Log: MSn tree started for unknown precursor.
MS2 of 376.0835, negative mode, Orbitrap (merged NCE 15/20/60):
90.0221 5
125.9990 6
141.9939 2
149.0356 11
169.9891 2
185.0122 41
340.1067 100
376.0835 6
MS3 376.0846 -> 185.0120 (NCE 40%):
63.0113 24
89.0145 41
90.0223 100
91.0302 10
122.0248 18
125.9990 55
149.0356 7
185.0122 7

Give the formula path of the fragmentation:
C15H20Cl2N3O4- -(C8H14ClNO2)-> C7H6ClN2O2-
{"adduct": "[M+Cl]-", "formula": "C15H20ClN3O4", "smiles": "COC(=O)c1ncc(NC(=O)NCC2CCCC(C)O2)cc1Cl"}
